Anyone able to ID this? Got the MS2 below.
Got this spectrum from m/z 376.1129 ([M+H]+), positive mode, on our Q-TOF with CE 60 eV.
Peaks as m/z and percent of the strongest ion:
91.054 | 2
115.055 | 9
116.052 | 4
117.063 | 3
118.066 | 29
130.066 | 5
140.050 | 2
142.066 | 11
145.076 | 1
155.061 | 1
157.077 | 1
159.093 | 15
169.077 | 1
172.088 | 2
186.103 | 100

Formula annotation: C18H18FN3O3S. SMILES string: COc1ccc(S(=O)(=O)Nc2cc(-c3ccccc3C)nn2C)cc1F.
